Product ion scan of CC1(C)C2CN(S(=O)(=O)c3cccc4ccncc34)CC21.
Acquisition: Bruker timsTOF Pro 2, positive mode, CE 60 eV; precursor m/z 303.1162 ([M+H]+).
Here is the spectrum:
[
(165.0487,8) [C8H9N2S+]
(150.0252,4)
(143.0732,2)
(138.0377,2) [C7H8NS+]
(129.0577,100) [C9H7N+]
(128.0499,5) [C9H6N+]
(123.0267,2)
(103.0506,4)
(102.0466,7)
(77.0386,2) [C6H5+]
(72.0807,3)
]
